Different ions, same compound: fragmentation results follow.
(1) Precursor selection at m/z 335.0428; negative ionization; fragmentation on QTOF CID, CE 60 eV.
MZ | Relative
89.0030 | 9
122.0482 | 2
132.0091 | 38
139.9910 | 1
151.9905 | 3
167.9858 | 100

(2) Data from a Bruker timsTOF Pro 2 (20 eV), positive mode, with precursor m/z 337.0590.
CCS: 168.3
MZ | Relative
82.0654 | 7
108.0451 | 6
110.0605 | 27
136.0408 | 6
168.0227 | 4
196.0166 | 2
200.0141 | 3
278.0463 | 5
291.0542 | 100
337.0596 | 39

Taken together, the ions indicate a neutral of 336.0501 from 335.0428 as [M-H]-; 336.0517 from 337.0590 as [M+H]+.
Q: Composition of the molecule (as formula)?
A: C15H13ClN2O5
Q: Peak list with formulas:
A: from the [M-H]- precursor, 167.9858 C7H3ClNO2-, 151.9905 C7H3ClNO-, 132.0091 C7H2NO2-, 89.0030 C6HO-
Q: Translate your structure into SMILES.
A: O=C(O)COc1ccc(NC(=O)c2cc(C3CC3)no2)cc1Cl
